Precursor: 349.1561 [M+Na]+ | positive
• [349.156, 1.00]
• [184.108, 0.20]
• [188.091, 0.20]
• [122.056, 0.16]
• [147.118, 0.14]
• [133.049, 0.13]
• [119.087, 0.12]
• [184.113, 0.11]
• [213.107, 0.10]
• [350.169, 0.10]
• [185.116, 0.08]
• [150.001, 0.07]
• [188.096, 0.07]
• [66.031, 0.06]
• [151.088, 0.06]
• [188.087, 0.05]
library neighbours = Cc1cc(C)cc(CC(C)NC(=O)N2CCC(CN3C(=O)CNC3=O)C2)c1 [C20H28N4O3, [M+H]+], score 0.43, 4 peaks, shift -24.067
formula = C16H26N2O3S
smiles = Cc1cc(C)cc(CC(C)NC(=O)CCS(=O)(=O)N(C)C)c1
name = N-[1-(3,5-dimethylphenyl)propan-2-yl]-3-(dimethylsulfamoyl)propanamide
instrument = Bruker timsTOF Pro 2
collision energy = 40 eV
ccs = 174.3
